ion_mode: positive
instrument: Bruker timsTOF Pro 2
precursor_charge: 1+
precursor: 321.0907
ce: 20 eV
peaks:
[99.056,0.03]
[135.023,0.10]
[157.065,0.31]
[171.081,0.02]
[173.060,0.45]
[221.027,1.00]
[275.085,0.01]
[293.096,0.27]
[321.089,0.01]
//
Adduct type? [M+H]+. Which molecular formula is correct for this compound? C15H16N2O4S. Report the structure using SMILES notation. COc1ccc(S(=O)(=O)N2CCNC(=O)C2)c2ccccc12.
